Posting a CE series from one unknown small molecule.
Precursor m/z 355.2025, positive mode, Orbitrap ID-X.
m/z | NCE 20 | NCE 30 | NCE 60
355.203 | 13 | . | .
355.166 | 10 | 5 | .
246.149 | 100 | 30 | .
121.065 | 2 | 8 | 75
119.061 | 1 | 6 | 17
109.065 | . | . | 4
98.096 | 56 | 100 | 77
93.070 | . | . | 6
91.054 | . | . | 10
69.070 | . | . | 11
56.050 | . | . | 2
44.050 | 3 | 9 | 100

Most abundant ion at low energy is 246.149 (C15H20NO2+); at high energy it is 44.050 (C2H6N+).
1. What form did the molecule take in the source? [M+H]+
2. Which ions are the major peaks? 246.149 C15H20NO2+; 121.065 C8H9O+; 98.096 C6H12N+; 69.070 C5H9+; 44.050 C2H6N+
3. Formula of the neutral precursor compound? C21H26N2O3
4. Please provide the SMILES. COc1ccccc1CC(=O)N1CCCC(COc2cccc(C)n2)C1
